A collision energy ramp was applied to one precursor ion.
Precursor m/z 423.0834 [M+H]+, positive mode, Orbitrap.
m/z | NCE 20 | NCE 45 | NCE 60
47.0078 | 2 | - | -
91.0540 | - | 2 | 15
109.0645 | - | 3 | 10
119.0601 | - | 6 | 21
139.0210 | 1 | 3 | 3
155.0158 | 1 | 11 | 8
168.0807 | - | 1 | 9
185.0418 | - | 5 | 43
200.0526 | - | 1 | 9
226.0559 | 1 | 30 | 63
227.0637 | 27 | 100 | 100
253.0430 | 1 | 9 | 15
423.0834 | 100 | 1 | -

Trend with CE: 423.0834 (C22H19N2O3S2+) dominant early, 227.0637 (C13H11N2S+) dominant late.
What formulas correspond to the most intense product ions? 253.0430 C14H9N2OS+; 227.0637 C13H11N2S+; 155.0158 C7H7O2S+; 91.0540 C7H7+. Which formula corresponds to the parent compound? C22H18N2O3S2. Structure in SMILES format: c1(-c2csc(NC(=O)CS(=O)(=O)c3ccc(C)cc3)n2)ccc2ccccc2c1.
